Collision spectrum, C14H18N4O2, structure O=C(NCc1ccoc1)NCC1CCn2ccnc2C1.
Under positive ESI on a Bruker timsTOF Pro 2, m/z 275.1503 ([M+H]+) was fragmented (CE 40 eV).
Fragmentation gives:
| m/z | rel. int. |
|---|---|
| 81.0344 | 8 |
| 81.0454 | 3 |
| 120.0688 | 3 |
| 121.0769 | 9 |
| 122.0842 | 7 |
| 133.0771 | 2 |
| 135.0923 | 24 |
| 152.1190 | 13 |
| 178.0982 | 100 |
Ion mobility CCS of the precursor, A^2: 158.1
